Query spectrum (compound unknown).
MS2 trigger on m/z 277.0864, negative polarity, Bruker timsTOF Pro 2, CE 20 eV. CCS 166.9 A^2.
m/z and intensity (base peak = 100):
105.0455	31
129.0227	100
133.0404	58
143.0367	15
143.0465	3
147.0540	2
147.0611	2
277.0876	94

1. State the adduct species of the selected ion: [M-H]-
2. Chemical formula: C13H15ClN4O
3. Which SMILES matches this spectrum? Cc1nn(CC(=O)NCc2ccncc2)c(C)c1Cl
